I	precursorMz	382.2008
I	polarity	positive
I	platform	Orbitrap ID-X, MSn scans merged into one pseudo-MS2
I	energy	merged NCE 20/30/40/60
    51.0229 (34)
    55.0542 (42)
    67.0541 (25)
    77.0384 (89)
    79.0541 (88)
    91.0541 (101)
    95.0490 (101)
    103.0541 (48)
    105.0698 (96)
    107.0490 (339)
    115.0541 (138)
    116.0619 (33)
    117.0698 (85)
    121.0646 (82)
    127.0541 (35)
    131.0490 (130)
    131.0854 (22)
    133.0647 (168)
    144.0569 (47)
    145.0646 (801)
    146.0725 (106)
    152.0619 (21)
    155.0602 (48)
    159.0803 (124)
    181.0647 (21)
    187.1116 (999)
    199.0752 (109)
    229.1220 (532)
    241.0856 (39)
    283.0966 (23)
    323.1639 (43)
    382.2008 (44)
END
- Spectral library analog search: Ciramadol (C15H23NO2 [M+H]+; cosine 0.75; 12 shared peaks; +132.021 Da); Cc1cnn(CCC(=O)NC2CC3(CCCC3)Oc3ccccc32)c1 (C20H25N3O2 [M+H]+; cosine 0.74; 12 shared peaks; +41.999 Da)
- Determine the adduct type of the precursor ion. [M+NH4]+
- Formulas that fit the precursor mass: C11H25ClN10S (-0.9 ppm), C18H25ClN4O2 (+1.0 ppm), C23H24O4 (-1.3 ppm), C17H33O2PS2 (+2.8 ppm); 36 CHNOPSFCl formulas within 5 ppm
- Formula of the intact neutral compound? C23H24O4
- Determine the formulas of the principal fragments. 229.1220 C15H17O2+, 187.1116 C13H15O+, 145.0646 C10H9O+, 133.0647 C9H9O+, 107.0490 C7H7O+
- Chemical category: Benzenoids > Benzene and substituted derivatives > Diphenylmethanes
- What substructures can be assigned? ester; benzene ring
- Report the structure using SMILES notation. CC(=O)Oc1ccc(C(=C2CCCCC2)c2ccc(OC(C)=O)cc2)cc1
- Which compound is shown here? cyclofenil
